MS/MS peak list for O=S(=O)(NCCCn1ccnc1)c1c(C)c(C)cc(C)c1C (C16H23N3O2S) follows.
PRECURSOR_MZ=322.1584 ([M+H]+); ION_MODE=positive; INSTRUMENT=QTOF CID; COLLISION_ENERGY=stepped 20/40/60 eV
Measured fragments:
322.159 100
254.121 8
197.063 4
133.102 79
118.078 4
117.070 5
115.054 4
105.070 16
104.017 4
96.068 8
95.061 5
91.055 7
69.045 4
68.037 7
Ion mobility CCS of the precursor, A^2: 176.8
